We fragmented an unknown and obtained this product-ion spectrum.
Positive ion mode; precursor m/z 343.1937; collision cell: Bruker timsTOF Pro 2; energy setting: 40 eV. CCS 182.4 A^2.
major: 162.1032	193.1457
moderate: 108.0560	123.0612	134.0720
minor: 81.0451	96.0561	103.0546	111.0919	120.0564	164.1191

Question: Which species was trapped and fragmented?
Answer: [M+H]+
Question: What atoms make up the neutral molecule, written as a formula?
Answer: C19H23FN4O
Question: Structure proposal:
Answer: CC(C(=O)N(C)C1CCCN(c2cccnn2)C1)c1cccc(F)c1
